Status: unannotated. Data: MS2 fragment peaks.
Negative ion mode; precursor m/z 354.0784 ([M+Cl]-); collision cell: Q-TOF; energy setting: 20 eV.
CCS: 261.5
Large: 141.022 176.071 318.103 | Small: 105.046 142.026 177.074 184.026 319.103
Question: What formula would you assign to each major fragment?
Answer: 318.103 C16H17ClN3O2-; 176.071 C10H10NO2-; 141.022 C6H6ClN2-
Question: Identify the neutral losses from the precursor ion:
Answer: ClH (hydrogen chloride) to 318.103
Question: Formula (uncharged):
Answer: C16H18ClN3O2
Question: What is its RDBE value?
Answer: 9
Question: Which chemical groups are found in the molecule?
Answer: alcohol, urea, benzene ring, pyridine, aryl chloride
Question: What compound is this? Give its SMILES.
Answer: Cc1nccc(NC(=O)NC(CO)Cc2ccccc2)c1Cl
